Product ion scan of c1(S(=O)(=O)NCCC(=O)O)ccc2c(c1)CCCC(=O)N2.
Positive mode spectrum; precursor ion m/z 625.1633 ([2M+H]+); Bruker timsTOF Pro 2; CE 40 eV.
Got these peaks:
(160.0749, 46) "C10H10NO+"
(224.0387, 999) "C10H10NO3S+"
(242.0487, 658) "C10H12NO4S+"
(253.0639, 451) "C11H13N2O3S+"
